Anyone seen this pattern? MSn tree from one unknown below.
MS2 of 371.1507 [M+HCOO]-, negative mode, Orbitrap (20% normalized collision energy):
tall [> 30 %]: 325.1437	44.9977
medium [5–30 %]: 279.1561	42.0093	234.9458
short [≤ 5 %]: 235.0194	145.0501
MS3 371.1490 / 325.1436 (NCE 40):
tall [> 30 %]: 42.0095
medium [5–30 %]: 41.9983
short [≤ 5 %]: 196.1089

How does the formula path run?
C14H23N6O4S-, minus CH2O2 gives C13H21N6O2S-
formula: C13H22N6O2S
smiles: [N-]=[N+]=NCCCNC(=O)CCCCC1SCC2NC(=O)NC21
name: N-(3-Azidopropyl)biotinamide
